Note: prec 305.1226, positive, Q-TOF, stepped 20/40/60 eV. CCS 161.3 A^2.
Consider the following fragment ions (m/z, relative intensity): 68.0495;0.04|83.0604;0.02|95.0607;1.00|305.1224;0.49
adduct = [M+H]+
neutral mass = 304.1147
formula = C12H15F3N4O2
fragments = 95.0607 C5H7N2+; 68.0495 C4H6N+
smiles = Cn1cnc(CNC(=O)C2CC(=O)N(CC(F)(F)F)C2)c1
